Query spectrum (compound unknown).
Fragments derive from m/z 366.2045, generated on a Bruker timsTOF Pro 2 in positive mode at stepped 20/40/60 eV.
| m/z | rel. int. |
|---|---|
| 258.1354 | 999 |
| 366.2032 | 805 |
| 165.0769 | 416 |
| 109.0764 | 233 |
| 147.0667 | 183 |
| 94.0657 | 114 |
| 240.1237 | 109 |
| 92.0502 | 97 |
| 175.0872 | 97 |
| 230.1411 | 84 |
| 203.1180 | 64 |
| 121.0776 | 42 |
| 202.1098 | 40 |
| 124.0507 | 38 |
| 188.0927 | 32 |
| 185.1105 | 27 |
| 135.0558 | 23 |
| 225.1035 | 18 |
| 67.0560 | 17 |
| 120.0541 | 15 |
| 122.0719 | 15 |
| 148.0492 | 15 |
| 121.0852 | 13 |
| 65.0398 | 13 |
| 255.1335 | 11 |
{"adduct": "[M+H]+", "fragments": "258.1354 C13H16N5O+, 240.1237 C13H14N5+, 230.1411 C12H16N5+, 175.0872 C10H11N2O+, 147.0667 C7H7N4+, 109.0764 C6H9N2+, 94.0657 C6H8N+, 92.0502 C6H6N+", "formula": "C19H23N7O", "rdbe": "12", "smiles": "Cc1cccc(NC(=O)C2CCCN(c3nc(C)nc4c3cnn4C)C2)n1"}
